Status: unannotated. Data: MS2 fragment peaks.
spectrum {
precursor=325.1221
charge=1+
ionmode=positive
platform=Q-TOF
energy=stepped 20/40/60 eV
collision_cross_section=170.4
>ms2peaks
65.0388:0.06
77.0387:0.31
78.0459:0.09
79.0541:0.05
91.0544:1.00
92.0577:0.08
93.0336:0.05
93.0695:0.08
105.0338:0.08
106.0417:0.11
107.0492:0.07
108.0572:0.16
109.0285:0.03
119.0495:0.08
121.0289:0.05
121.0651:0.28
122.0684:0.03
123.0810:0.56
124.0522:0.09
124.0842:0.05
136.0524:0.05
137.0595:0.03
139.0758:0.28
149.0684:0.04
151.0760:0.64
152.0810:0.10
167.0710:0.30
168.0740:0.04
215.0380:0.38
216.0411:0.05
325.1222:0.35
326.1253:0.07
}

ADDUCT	[M+H]+
NEUTRAL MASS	324.1144
DIAGNOSTIC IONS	77.0387 = phenyl
FORMULA	C15H20N2O4S
GROUPS	methoxy, benzene ring, imidazole
SMILES	COc1cc(S(=O)(=O)n2ccnc2C(C)C)c(OC)cc1C
NAME	1-(2,5-dimethoxy-4-methylbenzenesulfonyl)-2-(propan-2-yl)-1H-imidazole
